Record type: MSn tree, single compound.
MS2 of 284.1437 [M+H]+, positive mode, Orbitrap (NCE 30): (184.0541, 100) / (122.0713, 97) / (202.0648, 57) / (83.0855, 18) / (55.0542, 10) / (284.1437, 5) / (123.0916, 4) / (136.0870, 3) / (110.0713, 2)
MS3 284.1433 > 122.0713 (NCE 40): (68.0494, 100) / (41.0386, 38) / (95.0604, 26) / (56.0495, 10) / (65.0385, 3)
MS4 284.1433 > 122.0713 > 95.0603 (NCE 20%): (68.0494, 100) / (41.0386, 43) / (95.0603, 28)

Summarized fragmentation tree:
C13H22N3O2S+ -(C7H14O2S)-> C6H8N3+ -(CHN)-> C5H7N2+
1. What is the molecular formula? C13H21N3O2S
2. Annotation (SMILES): O=S(=O)(CCn1cc(C2CC2)nn1)C1CCCCC1
